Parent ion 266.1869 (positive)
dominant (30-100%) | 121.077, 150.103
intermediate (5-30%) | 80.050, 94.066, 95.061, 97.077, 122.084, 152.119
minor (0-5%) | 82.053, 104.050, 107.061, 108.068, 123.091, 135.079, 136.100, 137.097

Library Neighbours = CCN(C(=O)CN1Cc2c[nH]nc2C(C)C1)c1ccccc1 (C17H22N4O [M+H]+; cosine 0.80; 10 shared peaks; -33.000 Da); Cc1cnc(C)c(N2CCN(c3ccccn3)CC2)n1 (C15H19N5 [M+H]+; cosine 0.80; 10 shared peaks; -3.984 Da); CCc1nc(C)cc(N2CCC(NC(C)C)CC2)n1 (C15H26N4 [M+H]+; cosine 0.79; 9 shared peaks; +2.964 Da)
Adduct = [M+H]+
Neutral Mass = 265.1790
Formula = C14H23N3O2
Smiles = C1COCCC1(O)CN(C)c1cc(C)nc(CC)n1
Instrument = Bruker timsTOF Pro 2
Collision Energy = 60 eV
Ccs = 165.1
